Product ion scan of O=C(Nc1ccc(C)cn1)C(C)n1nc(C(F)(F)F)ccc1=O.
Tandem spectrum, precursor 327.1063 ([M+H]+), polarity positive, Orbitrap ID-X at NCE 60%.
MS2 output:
above 30% of base peak: m/z 191.043, 165.027, 109.076
below 5%: m/z 110.060, 135.092, 150.016, 171.037
